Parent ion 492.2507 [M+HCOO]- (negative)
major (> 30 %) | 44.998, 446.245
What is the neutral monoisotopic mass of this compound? 447.2522. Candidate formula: C27H33N3O3. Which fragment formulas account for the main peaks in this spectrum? 446.245 C27H32N3O3-. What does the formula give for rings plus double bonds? 13. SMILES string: CC1CCN(C(=O)C2CCN(C(=O)Nc3cccc(-c4ccc5c(c4)CCO5)c3)CC2)CC1. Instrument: Orbitrap ID-X. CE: 15% (normalized).
